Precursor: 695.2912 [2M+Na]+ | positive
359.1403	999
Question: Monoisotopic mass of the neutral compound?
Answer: 336.1508
Question: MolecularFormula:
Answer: C17H24N2O3S
Question: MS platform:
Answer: Bruker timsTOF Pro 2
Question: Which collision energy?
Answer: stepped 20/40/60 eV
Question: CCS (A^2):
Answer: 267.7
